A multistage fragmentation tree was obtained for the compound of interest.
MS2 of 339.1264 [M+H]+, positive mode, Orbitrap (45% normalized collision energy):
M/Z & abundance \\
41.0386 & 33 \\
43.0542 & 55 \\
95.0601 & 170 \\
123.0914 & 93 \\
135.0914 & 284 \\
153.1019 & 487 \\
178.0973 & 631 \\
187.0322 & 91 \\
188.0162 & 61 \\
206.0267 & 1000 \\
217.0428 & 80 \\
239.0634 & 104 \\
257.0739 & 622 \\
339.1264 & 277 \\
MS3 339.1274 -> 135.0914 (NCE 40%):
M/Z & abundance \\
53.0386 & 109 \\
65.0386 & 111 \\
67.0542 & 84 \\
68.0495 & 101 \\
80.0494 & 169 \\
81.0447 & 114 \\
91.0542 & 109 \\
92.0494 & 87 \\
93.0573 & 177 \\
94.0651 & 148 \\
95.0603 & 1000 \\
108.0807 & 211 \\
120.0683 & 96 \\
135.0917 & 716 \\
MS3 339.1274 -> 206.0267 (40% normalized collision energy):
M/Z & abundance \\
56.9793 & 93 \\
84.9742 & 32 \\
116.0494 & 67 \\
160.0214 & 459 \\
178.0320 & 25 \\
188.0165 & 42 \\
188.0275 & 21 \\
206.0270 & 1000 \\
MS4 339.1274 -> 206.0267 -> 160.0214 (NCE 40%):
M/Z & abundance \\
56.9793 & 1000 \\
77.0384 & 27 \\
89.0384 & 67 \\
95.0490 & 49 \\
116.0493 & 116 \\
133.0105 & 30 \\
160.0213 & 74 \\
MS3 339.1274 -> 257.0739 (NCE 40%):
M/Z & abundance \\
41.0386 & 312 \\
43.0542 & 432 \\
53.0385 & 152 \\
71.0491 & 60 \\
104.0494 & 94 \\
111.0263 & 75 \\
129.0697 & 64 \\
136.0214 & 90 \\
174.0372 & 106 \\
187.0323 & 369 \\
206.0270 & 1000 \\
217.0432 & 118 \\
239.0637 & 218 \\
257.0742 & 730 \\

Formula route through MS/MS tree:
C18H19N4OS+ -(C10H8N2OS)-> C8H11N2+
C18H19N4OS+ -(C4H6N2)-> C14H13N2OS+
Question: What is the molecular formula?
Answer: C18H18N4OS
Question: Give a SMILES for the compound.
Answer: Cc1cnn(CC2CN(C(=O)c3csc(-c4ccccc4)n3)C2)c1
